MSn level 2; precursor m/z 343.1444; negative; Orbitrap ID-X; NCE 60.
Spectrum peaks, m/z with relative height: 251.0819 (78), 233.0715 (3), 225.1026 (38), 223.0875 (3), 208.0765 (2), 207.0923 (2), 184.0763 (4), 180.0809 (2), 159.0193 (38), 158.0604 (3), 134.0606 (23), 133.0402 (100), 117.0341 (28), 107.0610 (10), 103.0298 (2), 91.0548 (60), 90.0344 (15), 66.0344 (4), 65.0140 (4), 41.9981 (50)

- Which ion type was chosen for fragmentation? [M-H]-
- Determine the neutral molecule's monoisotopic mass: 344.1525
- Candidate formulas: C17H21ClN6 (+0.2 ppm), C19H24ClF3 (-0.5 ppm), C22H20N2O2 (-2.3 ppm), C15H25FN4S2 (+3.5 ppm); 30 CHNOPSFCl formulas within 5 ppm
- Chemical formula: C22H20N2O2
- Peak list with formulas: 251.0819 C15H11N2O2-, 225.1026 C14H13N2O-, 159.0193 C8H3N2O2-, 134.0606 C8H8NO-, 133.0402 C7H5N2O-, 117.0341 C8H5O-, 91.0548 C7H7-, 41.9981 CNO-
- Neutral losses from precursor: C7H8 (toluene) to 251.0819
- Rings/DBs: 14
- SMILES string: c1ccc(NC(=O)Cc2ccccc2)cc1NC(=O)c1ccccc1C
